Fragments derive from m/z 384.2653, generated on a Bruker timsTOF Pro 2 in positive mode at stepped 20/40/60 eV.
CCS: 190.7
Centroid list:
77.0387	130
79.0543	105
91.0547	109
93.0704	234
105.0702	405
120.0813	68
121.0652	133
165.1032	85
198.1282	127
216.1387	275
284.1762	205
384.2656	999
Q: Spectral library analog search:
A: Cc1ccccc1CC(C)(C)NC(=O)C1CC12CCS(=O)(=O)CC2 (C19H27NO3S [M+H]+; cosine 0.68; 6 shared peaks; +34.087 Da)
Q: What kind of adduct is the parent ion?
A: [M+H]+
Q: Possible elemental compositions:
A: C23H33N3O2 (+1.9 ppm), C12H33N9O5 (-6.4 ppm), C17H38ClN3O4 (+7.7 ppm), C17H38FN3O3S (-9.8 ppm); 33 CHNOPSFCl formulas within 10 ppm
Q: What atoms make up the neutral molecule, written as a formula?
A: C23H33N3O2
Q: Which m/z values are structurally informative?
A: 91.0547 = benzyl/tropylium, 77.0387 = phenyl
Q: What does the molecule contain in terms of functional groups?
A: alcohol; secondary amine; benzene ring; pyrazole
Q: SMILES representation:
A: c1(COC2CCCCC2)ccccc1CNC1CC(Cn2cccn2)CC1O
